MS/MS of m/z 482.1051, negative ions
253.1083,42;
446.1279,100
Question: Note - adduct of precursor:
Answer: [M+Cl]-
Question: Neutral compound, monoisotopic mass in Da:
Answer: 447.1365
Question: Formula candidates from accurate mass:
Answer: C23H21N5O3S (-1.8 ppm), C15H28ClF2N5O2S2 (+3.6 ppm), C23H19ClFN7 (-3.9 ppm); 118 CHNOPSFCl formulas within 5 ppm
Question: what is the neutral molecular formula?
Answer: C23H21N5O3S
Question: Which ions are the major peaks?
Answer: 446.1279 C23H20N5O3S-
Question: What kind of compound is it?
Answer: Diazinanes / Piperazines
Question: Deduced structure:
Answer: S=C(NCc1ccc2c(c1)OCO2)N1CCN(c2ncnc3c2oc2ccccc23)CC1
Question: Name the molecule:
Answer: Amuvatinib
Question: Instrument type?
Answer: Orbitrap ID-X
Question: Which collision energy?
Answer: 20% (normalized)
